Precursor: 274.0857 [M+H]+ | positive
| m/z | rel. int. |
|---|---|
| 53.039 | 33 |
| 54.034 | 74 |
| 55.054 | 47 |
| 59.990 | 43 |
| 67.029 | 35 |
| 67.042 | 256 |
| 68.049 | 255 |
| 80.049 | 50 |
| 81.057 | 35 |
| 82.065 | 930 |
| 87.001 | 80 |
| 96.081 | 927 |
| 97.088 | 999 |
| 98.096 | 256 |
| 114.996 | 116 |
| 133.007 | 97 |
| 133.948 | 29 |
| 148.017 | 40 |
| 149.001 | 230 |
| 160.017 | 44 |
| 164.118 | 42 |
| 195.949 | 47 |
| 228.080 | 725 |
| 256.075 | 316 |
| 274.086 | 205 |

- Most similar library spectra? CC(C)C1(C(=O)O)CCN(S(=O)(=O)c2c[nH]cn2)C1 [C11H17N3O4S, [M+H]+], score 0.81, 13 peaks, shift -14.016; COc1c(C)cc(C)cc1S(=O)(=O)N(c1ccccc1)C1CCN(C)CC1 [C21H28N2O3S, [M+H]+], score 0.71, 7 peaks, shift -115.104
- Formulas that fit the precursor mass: C10H15N3O4S (+0.4 ppm), C10H12F5NO2 (-1.5 ppm), C9H13FN5O2P (-2.4 ppm), C11H8FN7O (+3.6 ppm), C7H16FN3O5S (-3.8 ppm); 16 CHNOPSFCl formulas within 5 ppm
- What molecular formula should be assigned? C10H15N3O4S
- Translate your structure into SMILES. c1(S(=O)(=O)N2CCC(CC)(C(=O)O)C2)cnc[nH]1
- MS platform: Orbitrap ID-X, MSn scans merged into one pseudo-MS2
- Energy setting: stepped or merged NCE 20/30/40/60
